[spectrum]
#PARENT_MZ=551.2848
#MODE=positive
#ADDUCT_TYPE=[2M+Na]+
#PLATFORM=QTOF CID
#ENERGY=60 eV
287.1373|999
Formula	C14H20N2O3
Groups	amide, methoxy, pyridine
Smiles	COc1cc(C)cnc1C(=O)NCC1CCCOC1
